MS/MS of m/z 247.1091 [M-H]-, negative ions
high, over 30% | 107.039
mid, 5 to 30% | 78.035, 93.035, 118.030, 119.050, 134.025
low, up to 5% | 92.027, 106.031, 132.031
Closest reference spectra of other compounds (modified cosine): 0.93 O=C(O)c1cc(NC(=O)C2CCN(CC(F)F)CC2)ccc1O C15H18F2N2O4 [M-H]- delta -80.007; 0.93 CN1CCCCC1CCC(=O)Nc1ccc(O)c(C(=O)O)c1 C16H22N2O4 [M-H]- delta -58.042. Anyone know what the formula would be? C13H16N2O3. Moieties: amide, phenol, benzene ring. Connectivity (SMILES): CCC(=O)Nc1ccc(O)c(C(=O)NC2CC2)c1. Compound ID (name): N-cyclopropyl-2-hydroxy-5-propanamidobenzamide. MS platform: Bruker timsTOF Pro 2. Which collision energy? 60 eV. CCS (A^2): 161.9.
